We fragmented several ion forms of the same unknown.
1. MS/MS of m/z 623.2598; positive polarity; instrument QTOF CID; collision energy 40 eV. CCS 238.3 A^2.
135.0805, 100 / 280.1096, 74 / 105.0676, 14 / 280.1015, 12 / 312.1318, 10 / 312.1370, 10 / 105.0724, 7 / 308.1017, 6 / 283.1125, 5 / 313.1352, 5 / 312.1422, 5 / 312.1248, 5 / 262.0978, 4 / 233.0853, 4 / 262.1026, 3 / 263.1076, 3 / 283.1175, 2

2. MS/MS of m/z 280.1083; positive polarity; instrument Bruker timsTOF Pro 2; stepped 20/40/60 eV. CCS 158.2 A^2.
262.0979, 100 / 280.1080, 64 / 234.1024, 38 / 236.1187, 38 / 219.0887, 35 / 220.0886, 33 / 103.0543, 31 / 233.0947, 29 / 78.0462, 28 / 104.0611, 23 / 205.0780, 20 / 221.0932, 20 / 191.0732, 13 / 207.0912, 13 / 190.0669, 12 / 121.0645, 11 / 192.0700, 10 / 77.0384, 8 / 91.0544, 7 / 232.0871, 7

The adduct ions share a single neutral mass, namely 311.1263 from 623.2598 as [2M+H]+; 311.1272 from 280.1083 as [M+H-CH3OH]+.
So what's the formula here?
C17H17N3O3
Identify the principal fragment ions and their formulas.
from the [2M+H]+ precursor, 280.1096 C16H14N3O2+, 262.0978 C16H12N3O+, 135.0805 C9H11O+
2D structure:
COCc1cccc(CNc2ccc3[nH]nc(C(=O)O)c3c2)c1
Putative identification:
5-({[3-(methoxymethyl)phenyl]methyl}amino)-1H-indazole-3-carboxylic acid
